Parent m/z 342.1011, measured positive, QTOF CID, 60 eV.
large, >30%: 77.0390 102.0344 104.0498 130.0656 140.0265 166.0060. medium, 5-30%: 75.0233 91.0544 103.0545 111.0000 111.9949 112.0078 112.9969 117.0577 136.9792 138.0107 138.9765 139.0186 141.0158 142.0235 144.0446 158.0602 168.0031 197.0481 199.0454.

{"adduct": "[M+H]+", "formula": "C18H16ClN3O2", "fragments": "166.0060 C8H5ClNO+, 104.0498 C7H6N+, 77.0390 C6H5+", "diagnostic_ions": "77.0390 = phenyl", "groups": "amide; aniline nitrogen; benzene ring; aryl chloride", "smiles": "CNC(=O)c1ccc(NCc2cc(-c3ccccc3)no2)cc1Cl"}
